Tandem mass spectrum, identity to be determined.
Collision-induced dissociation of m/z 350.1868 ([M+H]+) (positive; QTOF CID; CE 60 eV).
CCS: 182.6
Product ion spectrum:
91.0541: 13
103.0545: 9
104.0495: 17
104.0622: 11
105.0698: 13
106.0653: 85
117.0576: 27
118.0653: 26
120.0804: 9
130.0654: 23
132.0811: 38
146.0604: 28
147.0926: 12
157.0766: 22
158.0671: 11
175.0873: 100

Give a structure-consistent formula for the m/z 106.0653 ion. C7H8N+
Identify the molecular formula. C21H23N3O2
What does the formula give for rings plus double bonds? 12
Enter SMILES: c1cccc2c1CCC(C)N2C(=O)CNc1ccc2c(c1)C(=O)NCC2
